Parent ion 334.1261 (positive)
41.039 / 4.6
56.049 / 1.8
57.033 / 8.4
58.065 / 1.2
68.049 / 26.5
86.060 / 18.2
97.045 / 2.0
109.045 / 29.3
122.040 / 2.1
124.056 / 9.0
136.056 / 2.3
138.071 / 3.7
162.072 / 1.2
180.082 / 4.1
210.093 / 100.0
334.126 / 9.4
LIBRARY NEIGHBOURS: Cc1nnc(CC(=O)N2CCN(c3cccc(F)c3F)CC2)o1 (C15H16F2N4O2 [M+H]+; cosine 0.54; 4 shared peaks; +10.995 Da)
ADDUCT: [M+H]+
CANDIDATE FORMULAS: C11H24ClNO8 (-0.7 ppm), C18H17F2NO3 (+3.5 ppm), C8H24ClN7OS2 (+4.8 ppm); 33 CHNOPSFCl formulas within 5 ppm
FORMULA: C18H17F2NO3
DIAGNOSTIC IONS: 109.045 = fluorobenzyl
SMILES: OCC12COC(c3ccc(F)cc3)N1C(c1ccc(F)cc1)OC2
INSTRUMENT: Orbitrap ID-X
COLLISION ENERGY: stepped or merged NCE 15/20/60
